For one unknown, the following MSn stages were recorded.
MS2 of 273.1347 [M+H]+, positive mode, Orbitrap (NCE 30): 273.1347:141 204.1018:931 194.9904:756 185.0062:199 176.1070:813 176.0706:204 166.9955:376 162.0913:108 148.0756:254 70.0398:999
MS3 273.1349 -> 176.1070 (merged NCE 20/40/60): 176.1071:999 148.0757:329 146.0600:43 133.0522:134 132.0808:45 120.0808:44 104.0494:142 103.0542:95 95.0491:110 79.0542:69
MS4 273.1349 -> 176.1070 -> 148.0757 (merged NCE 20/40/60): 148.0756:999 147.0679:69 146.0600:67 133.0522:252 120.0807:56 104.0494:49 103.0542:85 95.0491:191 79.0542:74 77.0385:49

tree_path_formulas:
C14H17N4O2+ -(C3H3N3O)-> C11H14NO+ -(C2H4)-> C9H10NO+
formula	C14H16N4O2
smiles	CC(C(=O)N1CCCc2cccc(O)c21)n1cncn1
